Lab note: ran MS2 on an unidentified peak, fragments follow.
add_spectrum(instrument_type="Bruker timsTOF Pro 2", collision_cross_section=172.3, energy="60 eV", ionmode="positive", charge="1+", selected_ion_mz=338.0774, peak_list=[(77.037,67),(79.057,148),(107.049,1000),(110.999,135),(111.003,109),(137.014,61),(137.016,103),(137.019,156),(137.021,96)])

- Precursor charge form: [M+H]+
- Provide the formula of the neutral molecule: C15H13F2N3O2S
- Suggested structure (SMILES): O=C(Cc1cn2ccsc2n1)NCc1ccc(OC(F)F)cc1
